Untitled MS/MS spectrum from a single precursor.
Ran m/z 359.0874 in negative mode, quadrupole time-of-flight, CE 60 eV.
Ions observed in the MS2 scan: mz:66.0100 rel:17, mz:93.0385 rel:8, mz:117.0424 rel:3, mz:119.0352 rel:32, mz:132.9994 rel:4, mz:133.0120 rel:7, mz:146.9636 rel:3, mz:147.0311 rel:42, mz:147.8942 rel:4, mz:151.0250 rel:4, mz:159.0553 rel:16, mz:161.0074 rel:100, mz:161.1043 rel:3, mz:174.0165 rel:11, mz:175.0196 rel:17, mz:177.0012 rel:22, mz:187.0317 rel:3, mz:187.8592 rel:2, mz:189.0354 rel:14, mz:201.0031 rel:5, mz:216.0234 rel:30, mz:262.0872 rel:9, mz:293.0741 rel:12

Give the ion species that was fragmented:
[M-H]-
Major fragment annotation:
159.0553 C9H7N2O-; 147.0311 C6H3N4O-; 119.0352 C5H3N4-
Which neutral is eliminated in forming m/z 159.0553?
C7H3F3N4
Which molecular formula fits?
C16H11F3N6O
Present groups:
benzene ring; pyrazole; pyrimidine; trifluoromethyl
Resolved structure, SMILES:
Cc1cc(Oc2ccc(-n3cccn3)cc2)n2nc(C(F)(F)F)nc2n1
